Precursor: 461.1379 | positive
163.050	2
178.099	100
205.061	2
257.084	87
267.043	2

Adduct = [M+H]+
Formula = C22H24N2O7S
Smiles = CCOc1cc(C(CS(C)(=O)=O)N2C(=O)c3cccc(NC(C)=O)c3C2=O)ccc1OC
Name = Apremilast
Instrument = Orbitrap ID-X
Collision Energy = NCE 15
